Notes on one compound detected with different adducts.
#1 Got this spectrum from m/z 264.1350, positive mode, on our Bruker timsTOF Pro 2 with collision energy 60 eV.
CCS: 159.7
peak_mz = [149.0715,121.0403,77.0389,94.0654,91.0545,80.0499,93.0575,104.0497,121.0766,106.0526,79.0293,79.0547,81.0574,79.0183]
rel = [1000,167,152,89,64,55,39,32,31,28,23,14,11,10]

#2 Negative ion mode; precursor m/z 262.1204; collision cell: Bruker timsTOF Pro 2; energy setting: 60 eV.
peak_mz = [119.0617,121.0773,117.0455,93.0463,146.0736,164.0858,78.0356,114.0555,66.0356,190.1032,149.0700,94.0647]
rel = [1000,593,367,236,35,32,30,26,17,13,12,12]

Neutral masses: 263.1277 from 264.1350 as [M+H]+; 263.1277 from 262.1204 as [M-H]-.
Formula	C13H17N3O3
Fragments	from the [M-H]- precursor, 146.0736 C8H8N3-; 121.0773 C7H9N2-; 119.0617 C7H7N2-; 117.0455 C7H5N2-; 93.0463 C5H5N2-
Smiles	O=C(O)C1CCN(C(=O)c2n[nH]c3c2CCCC3)C1
